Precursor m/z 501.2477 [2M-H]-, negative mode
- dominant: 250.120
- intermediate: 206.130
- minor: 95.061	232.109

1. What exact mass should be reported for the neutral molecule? 251.1270
2. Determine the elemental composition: C12H17N3O3
3. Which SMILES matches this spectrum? Cc1c(C(=O)NC2(C(=O)O)CCCC2)cnn1C
4. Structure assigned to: 1-(1,5-dimethyl-1H-pyrazole-4-amido)cyclopentane-1-carboxylic acid
5. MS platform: Bruker timsTOF Pro 2
6. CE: 40 eV
7. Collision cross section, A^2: 224.4
